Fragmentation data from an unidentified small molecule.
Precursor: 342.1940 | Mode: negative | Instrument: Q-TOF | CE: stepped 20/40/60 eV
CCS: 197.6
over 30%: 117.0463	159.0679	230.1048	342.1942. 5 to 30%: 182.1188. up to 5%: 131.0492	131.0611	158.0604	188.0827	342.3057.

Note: [M-H]- assumed; M = 342.1940 + 1.0073 = 343.2013 Da.
29 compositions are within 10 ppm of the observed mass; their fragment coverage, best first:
C18H25N5O2 +1.3 ppm, 100%
C16H30N3O3P -3.5 ppm, 99%
C16H24F3N5 +8.4 ppm, 97%
C17H29NO6 +5.2 ppm, 74%
Highest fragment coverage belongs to C18H25N5O2, which deviates by +1.3 ppm and has RDBE 9.
Major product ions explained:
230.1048 C11H12N5O-, loss of C7H12O
182.1188 C10H16NO2-, loss of C8H8N4
159.0679 C8H7N4-, loss of C10H17NO2
Here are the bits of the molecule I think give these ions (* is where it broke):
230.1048 *NC(C)C(=O)Nc1ccc(-n2cncn2)cc1
182.1188 *C(=O)C(C)NC(=O)CCC(C)(C)C
159.0679 *Nc1ccc(-n2cncn2)cc1
Correct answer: CC(NC(=O)CCC(C)(C)C)C(=O)Nc1ccc(-n2cncn2)cc1 with formula C18H25N5O2
